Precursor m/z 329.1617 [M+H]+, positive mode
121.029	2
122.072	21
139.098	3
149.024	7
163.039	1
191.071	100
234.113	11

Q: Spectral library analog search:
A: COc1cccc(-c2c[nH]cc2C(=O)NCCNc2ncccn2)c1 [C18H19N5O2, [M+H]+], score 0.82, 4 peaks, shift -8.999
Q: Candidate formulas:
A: C11H26Cl2N6O (-0.3 ppm), C14H29FO3S2 (+0.6 ppm), C17H20N4O3 (+2.7 ppm), C16H24O7 (+6.8 ppm); 43 CHNOPSFCl formulas within 10 ppm
Q: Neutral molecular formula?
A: C17H20N4O3
Q: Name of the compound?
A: 7-hydroxy-2,2-dimethyl-N-{2-[(pyrimidin-2-yl)amino]ethyl}-2,3-dihydro-1-benzofuran-6-carboxamide
Q: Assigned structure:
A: CC1(C)Cc2ccc(C(=O)NCCNc3ncccn3)c(O)c2O1
Q: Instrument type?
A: Bruker timsTOF Pro 2
Q: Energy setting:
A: 40 eV
Q: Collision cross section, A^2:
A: 182.3
